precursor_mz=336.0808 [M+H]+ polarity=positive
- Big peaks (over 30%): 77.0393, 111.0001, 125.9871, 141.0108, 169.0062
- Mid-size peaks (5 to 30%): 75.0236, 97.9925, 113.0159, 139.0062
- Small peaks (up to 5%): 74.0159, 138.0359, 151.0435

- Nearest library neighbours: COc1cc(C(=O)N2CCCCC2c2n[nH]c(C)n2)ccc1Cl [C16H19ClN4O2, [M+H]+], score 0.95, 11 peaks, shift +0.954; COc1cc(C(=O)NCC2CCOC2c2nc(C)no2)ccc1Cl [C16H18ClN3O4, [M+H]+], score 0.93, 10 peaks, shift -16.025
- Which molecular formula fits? C17H15ClFNO3
- Major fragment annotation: 125.9871 C6H3ClO+; 111.0001 C6H4Cl+
- Enter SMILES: COc1ccc(C(=O)N2CC(C)Oc3cc(F)ccc32)cc1Cl
- Instrument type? Bruker timsTOF Pro 2
- Which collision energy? 60 eV
- Collision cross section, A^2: 175.3
